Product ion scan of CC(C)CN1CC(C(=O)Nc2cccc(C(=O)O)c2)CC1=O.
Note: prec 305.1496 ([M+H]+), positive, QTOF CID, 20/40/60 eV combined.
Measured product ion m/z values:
> 84.044 (13.9) "C4H6NO+"
> 86.097 (100.0) "C5H12N+"
> 117.066 (6.3)
> 120.045 (72.7) "C7H6NO+"
> 140.108 (7.2) "C8H14NO+"
> 174.056 (8.1) "C10H8NO2+"
> 287.140 (23.2) "C16H19N2O3+"
> 305.150 (57.0) "C16H21N2O4+"
